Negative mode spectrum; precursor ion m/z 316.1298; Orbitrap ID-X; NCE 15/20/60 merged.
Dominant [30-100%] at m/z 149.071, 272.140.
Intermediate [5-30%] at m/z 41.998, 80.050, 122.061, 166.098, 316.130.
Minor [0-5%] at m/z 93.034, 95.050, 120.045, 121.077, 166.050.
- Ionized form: [M-H]-
- What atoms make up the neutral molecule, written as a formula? C16H19N3O4
- Connectivity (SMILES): Cc1nn(C)cc1CCC(=O)N1CCc2occc2C1C(=O)O
